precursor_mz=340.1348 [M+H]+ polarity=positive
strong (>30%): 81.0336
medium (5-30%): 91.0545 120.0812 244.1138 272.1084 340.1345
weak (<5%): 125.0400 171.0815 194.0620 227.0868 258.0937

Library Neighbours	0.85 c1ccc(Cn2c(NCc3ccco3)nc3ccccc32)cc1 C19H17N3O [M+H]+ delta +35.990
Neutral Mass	339.1271
Formula	C20H18FNO3
Smiles	O=C(COc1ccc(F)cc1)N(Cc1ccccc1)Cc1ccco1
Instrument	Bruker timsTOF Pro 2
Collision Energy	20 eV
Ccs	180.7
